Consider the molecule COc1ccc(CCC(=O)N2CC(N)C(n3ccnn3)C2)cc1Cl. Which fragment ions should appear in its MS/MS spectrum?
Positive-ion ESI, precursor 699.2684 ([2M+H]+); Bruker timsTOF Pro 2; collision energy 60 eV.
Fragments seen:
mz <- c(85.077, 97.076, 109.076, 126.102, 155.027, 322.132)
int <- c(58, 38, 15, 100, 41, 8)
label <- c("C4H9N2+", "C5H9N2+", "C6H9N2+", NA, "C8H8ClO+", NA)
Ion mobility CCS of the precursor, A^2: 240.8
